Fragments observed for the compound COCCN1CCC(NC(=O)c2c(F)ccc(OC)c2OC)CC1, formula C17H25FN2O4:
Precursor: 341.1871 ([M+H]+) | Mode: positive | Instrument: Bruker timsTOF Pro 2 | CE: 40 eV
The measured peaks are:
84.0814 5 C5H10N+
88.0763 5 C4H10NO+
110.0973 7 C7H12N+
114.0916 3 C6H12NO+
139.0195 6 C7H4FO2+
140.0274 14 C7H5FO2+
142.1232 40 C8H16NO+
168.0222 17
183.0455 100 C9H8FO3+
